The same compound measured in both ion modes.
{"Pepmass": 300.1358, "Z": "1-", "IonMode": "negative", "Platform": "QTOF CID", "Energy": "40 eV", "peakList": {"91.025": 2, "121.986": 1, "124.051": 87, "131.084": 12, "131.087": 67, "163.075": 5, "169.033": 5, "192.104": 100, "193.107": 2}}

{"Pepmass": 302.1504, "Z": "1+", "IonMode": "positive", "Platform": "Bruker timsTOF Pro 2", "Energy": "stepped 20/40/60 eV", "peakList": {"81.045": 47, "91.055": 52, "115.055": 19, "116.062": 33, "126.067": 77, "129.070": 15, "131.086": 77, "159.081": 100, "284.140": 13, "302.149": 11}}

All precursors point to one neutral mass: 301.1431 from 300.1358 as [M-H]-; 301.1431 from 302.1504 as [M+H]+.
formula	C16H19N3O3
fragments	from the [M+H]+ precursor, 159.081 C11H11O+; 131.086 C10H11+; 126.067 C5H8N3O+; 91.055 C7H7+; 81.045 C4H5N2+
smiles	Cc1cccc(CC(CNC(=O)Cn2cccn2)C(=O)O)c1
